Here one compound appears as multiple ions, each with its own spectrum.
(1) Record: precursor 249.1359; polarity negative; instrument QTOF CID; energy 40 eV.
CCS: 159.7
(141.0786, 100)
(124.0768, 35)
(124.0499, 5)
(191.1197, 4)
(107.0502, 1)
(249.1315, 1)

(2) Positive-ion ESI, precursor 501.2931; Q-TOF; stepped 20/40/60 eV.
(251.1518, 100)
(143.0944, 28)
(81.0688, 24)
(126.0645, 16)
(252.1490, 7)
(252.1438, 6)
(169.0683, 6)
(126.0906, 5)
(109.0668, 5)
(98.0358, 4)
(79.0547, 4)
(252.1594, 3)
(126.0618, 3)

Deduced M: 250.1432 from 249.1359 as [M-H]-, 250.1429 from 501.2931 as [2M+H]+.
- Elemental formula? C12H18N4O2
- MS2 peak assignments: from the [M-H]- precursor, 141.0786 C5H9N4O-, 124.0768 C7H10NO-, 124.0499 C5H6N3O-
- Candidate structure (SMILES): O=C(NCCCc1nc(=O)[nH][nH]1)C1CC2CC2C1
